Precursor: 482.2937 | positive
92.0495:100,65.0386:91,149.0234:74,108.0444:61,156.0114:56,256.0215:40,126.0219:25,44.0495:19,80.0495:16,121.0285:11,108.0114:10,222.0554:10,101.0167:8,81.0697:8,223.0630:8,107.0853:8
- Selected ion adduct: [M+H-H2O]+
- Which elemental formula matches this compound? C26H45NO6S
- What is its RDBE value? 5
- Compound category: Bile acids, alcohols and derivatives
- Natural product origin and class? Terpenoids; Steroids
- Exam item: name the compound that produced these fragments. Taurodeoxycholic acid
- Structure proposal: CC(CCC(=O)NCCS(=O)(=O)O)C1CCC2C3CCC4CC(O)CCC4(C)C3CC(O)C12C
- Instrument: Orbitrap ID-X, MSn scans merged into one pseudo-MS2
- Collision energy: merged NCE 20/30/40/60
